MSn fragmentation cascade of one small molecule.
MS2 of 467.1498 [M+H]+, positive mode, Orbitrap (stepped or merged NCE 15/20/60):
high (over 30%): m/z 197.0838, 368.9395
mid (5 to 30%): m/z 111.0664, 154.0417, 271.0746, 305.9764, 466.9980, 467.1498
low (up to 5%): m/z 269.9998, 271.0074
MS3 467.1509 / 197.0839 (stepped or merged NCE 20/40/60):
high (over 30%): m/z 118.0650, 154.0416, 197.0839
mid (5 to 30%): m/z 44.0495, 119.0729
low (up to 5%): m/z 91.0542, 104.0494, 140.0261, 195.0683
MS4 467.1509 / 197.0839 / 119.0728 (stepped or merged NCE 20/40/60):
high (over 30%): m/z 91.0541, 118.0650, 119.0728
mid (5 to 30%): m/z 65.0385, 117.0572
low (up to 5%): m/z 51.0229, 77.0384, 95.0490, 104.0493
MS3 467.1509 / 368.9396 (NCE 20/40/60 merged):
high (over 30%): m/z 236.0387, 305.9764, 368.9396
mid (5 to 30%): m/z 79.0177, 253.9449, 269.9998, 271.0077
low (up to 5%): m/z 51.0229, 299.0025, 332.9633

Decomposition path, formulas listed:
C21H28ClN4O4S+, minus C11H14N2O4S gives C10H14ClN2+, minus C2H5ClN gives C8H9N+
Formula	C21H27ClN4O4S
Smiles	Cc1[nH]c(C(=O)N2CCN(c3cccc(Cl)c3)CC2)c(C)c1S(=O)(=O)N1CCOCC1
Name	4-({5-[4-(3-CHLOROPHENYL)PIPERAZINE-1-CARBONYL]-2,4-DIMETHYL-1H-PYRROL-3-YL}SULFONYL)MORPHOLINE
